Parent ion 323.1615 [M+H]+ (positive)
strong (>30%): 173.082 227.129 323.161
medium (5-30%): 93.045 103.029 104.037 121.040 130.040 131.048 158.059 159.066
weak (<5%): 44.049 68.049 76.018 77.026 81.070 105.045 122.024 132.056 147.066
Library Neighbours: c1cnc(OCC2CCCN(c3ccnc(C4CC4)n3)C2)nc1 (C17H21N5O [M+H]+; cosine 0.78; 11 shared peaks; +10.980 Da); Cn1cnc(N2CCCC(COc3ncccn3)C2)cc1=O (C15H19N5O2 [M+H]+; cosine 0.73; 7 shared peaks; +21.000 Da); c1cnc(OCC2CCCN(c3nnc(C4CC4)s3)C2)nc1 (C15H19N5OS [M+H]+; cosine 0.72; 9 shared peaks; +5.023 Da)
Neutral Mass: 322.1542
Formula: C17H18N6O
Fragments: 227.129 C13H15N4+; 173.082 C9H9N4+; 158.059 C8H6N4+; 130.040 C7H4N3+; 121.040 C6H5N2O+; 104.037 C6H4N2+; 103.029 C6H3N2+; 93.045 C5H5N2+
Smiles: c1cnc(OCC2CCCN(c3ncnc4ncccc34)C2)nc1
Instrument: Orbitrap ID-X, MSn scans merged into one pseudo-MS2
Collision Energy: stepped or merged NCE 20/30/40/45/60
